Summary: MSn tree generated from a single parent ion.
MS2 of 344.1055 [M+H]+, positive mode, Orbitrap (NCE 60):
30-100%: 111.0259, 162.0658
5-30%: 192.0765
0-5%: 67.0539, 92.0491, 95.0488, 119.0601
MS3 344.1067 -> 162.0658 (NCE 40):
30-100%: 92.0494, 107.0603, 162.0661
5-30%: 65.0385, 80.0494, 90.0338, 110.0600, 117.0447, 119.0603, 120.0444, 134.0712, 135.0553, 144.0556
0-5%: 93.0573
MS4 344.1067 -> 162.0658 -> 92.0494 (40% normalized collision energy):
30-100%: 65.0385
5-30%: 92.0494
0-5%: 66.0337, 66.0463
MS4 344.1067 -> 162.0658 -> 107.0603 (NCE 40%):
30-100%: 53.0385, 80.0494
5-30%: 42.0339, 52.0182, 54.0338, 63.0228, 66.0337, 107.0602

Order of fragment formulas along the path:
C17H18N3O3S+ -(C9H10O2S)-> C8H8N3O+ -(C2H2N2O)-> C6H6N+
C17H18N3O3S+ -(C9H10O2S)-> C8H8N3O+ -(C2HNO)-> C6H7N2+
What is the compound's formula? C17H17N3O3S. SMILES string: Cc1ccc(CCc2nc(-c3cc4c([nH]c3=O)CCOC4)no2)s1.
